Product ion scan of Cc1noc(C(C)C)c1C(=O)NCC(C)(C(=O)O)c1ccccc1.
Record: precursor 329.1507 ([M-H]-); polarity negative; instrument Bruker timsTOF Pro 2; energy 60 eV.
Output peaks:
moz: 82.0306; abundance: 0.09; annotation: C4H4NO- / moz: 83.0492; abundance: 1.00 / moz: 95.0490; abundance: 0.39; annotation: C6H7O- / moz: 97.0642; abundance: 0.08 / moz: 108.0444; abundance: 0.31; annotation: C6H6NO- / moz: 108.0536; abundance: 0.11 / moz: 109.0535; abundance: 0.27; annotation: C6H7NO- / moz: 111.0459; abundance: 0.14 / moz: 124.0767; abundance: 0.60; annotation: C7H10NO- / moz: 133.0386; abundance: 0.06; annotation: C7H5N2O- / moz: 135.0558; abundance: 0.13; annotation: C7H7N2O- / moz: 149.0713; abundance: 0.06; annotation: C8H9N2O- / moz: 151.0505; abundance: 0.86; annotation: C7H7N2O2- / moz: 167.0835; abundance: 0.08; annotation: C8H11N2O2-
